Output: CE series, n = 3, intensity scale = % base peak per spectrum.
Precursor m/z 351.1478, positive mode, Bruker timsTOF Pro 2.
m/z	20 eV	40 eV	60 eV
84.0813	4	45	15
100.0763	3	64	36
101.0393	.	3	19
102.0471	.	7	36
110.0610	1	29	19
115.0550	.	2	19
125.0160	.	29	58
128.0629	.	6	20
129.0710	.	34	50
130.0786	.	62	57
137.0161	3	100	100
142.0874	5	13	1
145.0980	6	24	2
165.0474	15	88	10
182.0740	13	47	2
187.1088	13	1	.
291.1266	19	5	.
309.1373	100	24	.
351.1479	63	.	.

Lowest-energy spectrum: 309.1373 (C16H22ClN2O2+) on top. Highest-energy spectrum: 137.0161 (C8H6Cl+) on top.
{"adduct": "[M+H]+", "fragments": "309.1373 C16H22ClN2O2+; 291.1266 C16H20ClN2O+; 187.1088 C8H15N2O3+; 182.0740 C10H13ClN+; 165.0474 C10H10Cl+; 145.0980 C6H13N2O2+; 142.0874 C7H12NO2+; 137.0161 C8H6Cl+", "formula": "C18H23ClN2O3", "smiles": "CC(=O)N1CCCC(O)(C(=O)NCC2(c3ccc(Cl)cc3)CC2)C1", "name": "1-acetyl-N-{[1-(4-chlorophenyl)cyclopropyl]methyl}-3-hydroxypiperidine-3-carboxamide"}
